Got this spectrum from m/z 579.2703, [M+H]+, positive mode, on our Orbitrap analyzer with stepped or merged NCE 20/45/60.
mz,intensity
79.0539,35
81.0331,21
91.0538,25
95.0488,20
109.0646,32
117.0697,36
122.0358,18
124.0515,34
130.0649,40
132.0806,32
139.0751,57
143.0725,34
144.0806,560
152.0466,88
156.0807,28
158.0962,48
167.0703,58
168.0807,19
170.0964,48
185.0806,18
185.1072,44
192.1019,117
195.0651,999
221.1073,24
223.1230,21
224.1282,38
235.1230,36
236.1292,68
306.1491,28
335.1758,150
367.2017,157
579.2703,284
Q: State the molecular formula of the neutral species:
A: C32H38N2O8
Q: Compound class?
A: Alkaloids and derivatives / Yohimbine alkaloids
Q: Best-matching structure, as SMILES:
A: COC(=O)C1C2CC3c4[nH]c5ccccc5c4CCN3CC2CC(OC(=O)c2cc(OC)c(OC)c(OC)c2)C1OC
Q: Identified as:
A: Deserpidine
